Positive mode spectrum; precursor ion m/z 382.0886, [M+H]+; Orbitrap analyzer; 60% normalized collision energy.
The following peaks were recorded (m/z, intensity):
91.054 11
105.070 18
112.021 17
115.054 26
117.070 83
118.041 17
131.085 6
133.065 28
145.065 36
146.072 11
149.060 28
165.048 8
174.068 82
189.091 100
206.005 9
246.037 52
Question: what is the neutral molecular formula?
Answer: C16H19N3O4S2
Question: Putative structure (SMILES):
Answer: Cc1nc(N2CCCC2c2ccc3c(c2)OCCO3)sc1S(N)(=O)=O
